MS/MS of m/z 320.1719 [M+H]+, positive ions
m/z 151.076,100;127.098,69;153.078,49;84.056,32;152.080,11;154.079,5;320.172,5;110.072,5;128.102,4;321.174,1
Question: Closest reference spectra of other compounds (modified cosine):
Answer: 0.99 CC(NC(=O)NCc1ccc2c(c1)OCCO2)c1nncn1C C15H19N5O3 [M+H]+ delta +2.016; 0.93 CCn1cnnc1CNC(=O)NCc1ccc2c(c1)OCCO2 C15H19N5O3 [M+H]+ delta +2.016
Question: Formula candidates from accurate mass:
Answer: C15H21N5O3 (+0.6 ppm), C10H24F3N5OS (-2.3 ppm), C15H24ClF2N3 (+6.1 ppm); 20 CHNOPSFCl formulas within 10 ppm
Question: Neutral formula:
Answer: C15H21N5O3
Question: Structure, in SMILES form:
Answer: c1cc(CNC(=O)NC(C)c2nncn2C)cc(OC)c1OC
Question: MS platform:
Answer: Bruker timsTOF Pro 2
Question: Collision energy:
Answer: 20 eV
Question: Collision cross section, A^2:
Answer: 169.2
